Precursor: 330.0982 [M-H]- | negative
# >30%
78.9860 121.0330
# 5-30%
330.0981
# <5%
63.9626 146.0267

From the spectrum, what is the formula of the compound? C15H19F2NO3S. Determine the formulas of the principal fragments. 121.0330 C4H9O2S-, 78.9860 CH3O2S-. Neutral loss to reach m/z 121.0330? C11H9F2NO. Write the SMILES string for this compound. CCCS(=O)(=O)CC(=O)NC(c1cc(F)ccc1F)C1CC1. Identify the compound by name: N-[cyclopropyl(2,5-difluorophenyl)methyl]-2-(propane-1-sulfonyl)acetamide. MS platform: Bruker timsTOF Pro 2. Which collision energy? 20 eV. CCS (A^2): 173.5.
